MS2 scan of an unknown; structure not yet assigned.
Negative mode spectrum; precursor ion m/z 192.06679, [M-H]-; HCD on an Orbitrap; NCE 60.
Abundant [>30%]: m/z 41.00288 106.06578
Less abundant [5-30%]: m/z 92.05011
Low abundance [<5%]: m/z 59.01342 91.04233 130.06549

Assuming [M-H]-, subtracting the adduct gives 192.06679 + 1.0073 = 193.0741 Da for the neutral.
2 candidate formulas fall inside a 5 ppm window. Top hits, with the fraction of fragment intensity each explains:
C10H11NO3 +0.9 ppm, 99%
C8H13F2NS +2.0 ppm, 46%
Since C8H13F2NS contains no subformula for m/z 41.00288, and C10H11NO3 yields C2HO-, the latter is preferred.
Looks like C10H11NO3 is the answer: fragments fit, +0.9 ppm, RDBE 6.
What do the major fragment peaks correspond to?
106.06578 C7H8N-, loss of C3H2O3
92.05011 C6H6N-, loss of C4H4O3
41.00288 C2HO-, loss of C8H9NO2
Fragmentation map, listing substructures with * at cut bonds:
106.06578 *c1ccccc1N(*)C
Our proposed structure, CC(=O)N(C)c1ccccc1C(=O)O, matches the formula C10H11NO3.
